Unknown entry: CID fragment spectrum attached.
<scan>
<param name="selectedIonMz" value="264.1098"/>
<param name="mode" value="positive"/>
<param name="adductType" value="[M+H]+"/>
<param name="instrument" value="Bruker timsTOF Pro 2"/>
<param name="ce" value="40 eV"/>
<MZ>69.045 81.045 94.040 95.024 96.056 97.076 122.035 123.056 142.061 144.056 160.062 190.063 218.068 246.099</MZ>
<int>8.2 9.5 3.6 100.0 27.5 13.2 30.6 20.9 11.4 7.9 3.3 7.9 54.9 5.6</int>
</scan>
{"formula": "C11H13N5O3", "smiles": "CCn1nccc1C(=O)Nc1ccn(CC(=O)O)n1", "name": "2-[3-(1-ethyl-1H-pyrazole-5-amido)-1H-pyrazol-1-yl]acetic acid"}
